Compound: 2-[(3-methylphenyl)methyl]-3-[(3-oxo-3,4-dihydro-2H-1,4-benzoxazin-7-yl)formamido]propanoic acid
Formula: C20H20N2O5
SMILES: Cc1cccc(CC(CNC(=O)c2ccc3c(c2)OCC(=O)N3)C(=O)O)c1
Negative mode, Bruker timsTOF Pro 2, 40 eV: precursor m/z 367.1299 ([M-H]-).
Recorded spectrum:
strong (>30%): 120.046 148.041 191.047
medium (5-30%): 118.030 203.047
weak (<5%): 106.029 163.051 163.077
CCS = 197.4
